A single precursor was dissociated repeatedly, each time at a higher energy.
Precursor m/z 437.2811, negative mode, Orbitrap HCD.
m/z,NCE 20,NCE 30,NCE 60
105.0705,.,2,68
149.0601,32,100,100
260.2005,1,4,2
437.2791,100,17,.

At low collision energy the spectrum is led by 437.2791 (C27H37N2O3-); at high energy, 149.0601 (C9H9O2-) takes over.
ADDUCT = [M-H]-
FRAGMENTS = 149.0601 C9H9O2-, 105.0705 C8H9-
FORMULA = C27H38N2O3
NAME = Veledimex
SMILES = CCCC(N(NC(=O)c1cccc(OC)c1CC)C(=O)c1cc(C)cc(C)c1)C(C)(C)C
